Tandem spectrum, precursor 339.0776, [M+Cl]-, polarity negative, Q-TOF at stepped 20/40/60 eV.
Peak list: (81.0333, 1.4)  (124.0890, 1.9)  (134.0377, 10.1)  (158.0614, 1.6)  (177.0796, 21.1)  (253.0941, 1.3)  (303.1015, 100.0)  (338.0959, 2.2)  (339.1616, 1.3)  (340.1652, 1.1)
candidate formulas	C15H17ClN4O (-2.9 ppm), C12H17F5O3 (-5.2 ppm), C13H16N6OS (-8.0 ppm), C18H21ClS (+9.7 ppm); 51 CHNOPSFCl formulas within 10 ppm
formula	C15H17ClN4O
fragments	303.1015 C15H16ClN4O-
smiles	O=C(Cc1ccc(Cl)cc1)Nc1cn[nH]c1C1CCNC1
